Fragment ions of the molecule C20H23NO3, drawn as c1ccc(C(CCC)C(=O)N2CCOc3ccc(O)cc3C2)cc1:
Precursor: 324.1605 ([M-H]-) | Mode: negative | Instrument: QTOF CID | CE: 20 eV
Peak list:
135.0450; 100% (C8H7O2-) | 324.1616; 56% (C20H22NO3-) | 164.0718; 13% (C9H10NO2-) | 147.0449; 5% (C9H7O2-) | 121.0291; 4% (C7H5O2-) | 190.1230; 3% (C12H16NO-) | 133.1017; 2% (C10H13-) | 134.0373; 2% (C8H6O2-) |
176.1076; 2% (C11H14NO-)
Ion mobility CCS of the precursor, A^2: 182.3
